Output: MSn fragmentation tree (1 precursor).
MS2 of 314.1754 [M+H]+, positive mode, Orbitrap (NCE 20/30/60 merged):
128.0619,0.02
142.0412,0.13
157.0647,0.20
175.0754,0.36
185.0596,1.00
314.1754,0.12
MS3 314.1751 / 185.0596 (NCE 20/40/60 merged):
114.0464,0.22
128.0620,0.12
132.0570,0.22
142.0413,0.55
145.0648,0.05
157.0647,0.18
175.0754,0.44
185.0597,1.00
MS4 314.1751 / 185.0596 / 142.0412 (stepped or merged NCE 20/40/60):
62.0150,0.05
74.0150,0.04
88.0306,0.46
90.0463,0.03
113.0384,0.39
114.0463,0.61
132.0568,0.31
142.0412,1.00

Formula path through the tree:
C19H24NO3+, minus C7H15NO gives C12H9O2+, minus C2H3O gives C10H6O+
formula	C19H23NO3
smiles	COCC1CCN(C(=O)c2ccc3ccc(OC)cc3c2)CC1
